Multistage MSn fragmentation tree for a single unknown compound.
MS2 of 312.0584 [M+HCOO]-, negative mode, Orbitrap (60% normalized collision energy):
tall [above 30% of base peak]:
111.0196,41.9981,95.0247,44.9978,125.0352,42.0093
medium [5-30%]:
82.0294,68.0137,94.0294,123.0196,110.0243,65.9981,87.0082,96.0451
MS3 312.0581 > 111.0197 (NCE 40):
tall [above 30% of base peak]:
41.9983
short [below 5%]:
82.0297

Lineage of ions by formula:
C10H10N5O7- -(C6H7N3O5)-> C4H3N2O2-
Empirical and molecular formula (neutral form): C9H9N5O5. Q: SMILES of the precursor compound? [N-]=[N+]=NC1(CO)OC2C(Oc3nc(=O)ccn32)C1O.
